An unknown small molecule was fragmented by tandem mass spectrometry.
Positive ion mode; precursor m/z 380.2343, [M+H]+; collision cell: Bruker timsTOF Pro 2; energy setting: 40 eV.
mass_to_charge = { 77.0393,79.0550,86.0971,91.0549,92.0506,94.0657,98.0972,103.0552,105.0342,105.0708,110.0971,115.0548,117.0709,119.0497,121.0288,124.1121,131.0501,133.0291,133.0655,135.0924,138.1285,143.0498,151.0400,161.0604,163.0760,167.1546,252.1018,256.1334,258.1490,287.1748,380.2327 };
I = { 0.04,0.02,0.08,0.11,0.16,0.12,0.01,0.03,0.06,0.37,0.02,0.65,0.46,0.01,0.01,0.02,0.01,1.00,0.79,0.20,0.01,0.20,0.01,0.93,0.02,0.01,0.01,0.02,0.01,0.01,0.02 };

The [M+H]+ assignment implies a neutral mass of 380.2343 - 1.0073 = 379.2270 Da.
10 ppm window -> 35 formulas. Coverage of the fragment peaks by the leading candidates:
C20H30FN3O3 -0.3 ppm, 99%
C16H29N9S +1.0 ppm, 99%
C23H29N3O2 +2.8 ppm, 100%
C18H30ClN7 +5.0 ppm, 100%
C16H26FN9O +6.8 ppm, 100%
Fragment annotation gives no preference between C23H29N3O2 and C18H30ClN7; C23H29N3O2 is the formula (+2.8 ppm, RDBE 11).
With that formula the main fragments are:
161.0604 C10H9O2+, loss of C13H21N3
143.0498 C10H7O+, loss of C13H23N3O
135.0924 C8H11N2+, loss of C15H19NO2
133.0655 C9H9O+, loss of C14H21N3O
133.0291 C8H5O2+, loss of C15H25N3
117.0709 C9H9+, loss of C14H21N3O2
115.0548 C9H7+, loss of C14H23N3O2
105.0708 C8H9+, loss of C15H21N3O2
92.0506 C6H6N+, loss of C17H24N2O2
Rough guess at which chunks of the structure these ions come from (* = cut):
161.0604 *C(=O)c1ccccc1OC1CC1
135.0924 *CN(C)Cc1cccnc1
133.0655 *c1ccccc1OC1CC1
92.0506 *Cc1cccnc1
Confirmed: CN(Cc1cccnc1)CC1CCCN(C(=O)c2ccccc2OC2CC2)C1 (C23H29N3O2).
